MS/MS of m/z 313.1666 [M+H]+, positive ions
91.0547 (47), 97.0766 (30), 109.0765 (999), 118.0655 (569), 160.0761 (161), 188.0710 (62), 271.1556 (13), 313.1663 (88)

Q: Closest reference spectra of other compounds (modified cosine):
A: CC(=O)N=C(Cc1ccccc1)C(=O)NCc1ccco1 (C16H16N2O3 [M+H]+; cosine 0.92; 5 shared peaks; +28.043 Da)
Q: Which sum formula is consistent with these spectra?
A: C17H20N4O2
Q: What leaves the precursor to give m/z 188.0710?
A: C6H11N3
Q: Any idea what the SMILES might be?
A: C1(C(=O)NCc2cc(C)nn2C)Cc2ccccc2N1C(C)=O
Q: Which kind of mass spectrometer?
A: Bruker timsTOF Pro 2
Q: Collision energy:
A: stepped 20/40/60 eV
Q: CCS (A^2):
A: 177.5
